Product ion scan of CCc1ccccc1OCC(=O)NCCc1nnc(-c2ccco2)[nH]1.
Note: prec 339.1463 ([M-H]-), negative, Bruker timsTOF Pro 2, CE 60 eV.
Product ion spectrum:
abundant: 106.0419 [C5H4N3-]	120.0564 [C6H6N3-]	121.0654 [C8H9O-]	132.0561 [C7H6N3-]	147.0437 [C9H7O2-]	148.0511 [C7H6N3O-]	160.0515 [C8H6N3O-]	177.0781 [C8H9N4O-] | less abundant: 79.0187	94.0292	119.0483 [C8H7O-]	149.0828 [C7H9N4-]
CCS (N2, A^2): 184.6
